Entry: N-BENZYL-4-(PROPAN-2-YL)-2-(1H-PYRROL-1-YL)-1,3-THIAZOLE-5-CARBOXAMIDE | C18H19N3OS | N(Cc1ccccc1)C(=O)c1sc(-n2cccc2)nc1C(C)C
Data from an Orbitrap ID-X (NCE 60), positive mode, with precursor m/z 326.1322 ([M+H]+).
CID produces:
# Big peaks
91.0540
# Mid-size peaks
93.0446,99.0261,143.0855,177.0481,178.0559,193.0794
# Small peaks
58.9949,65.0384,67.0540,68.0493,110.0058,151.0323
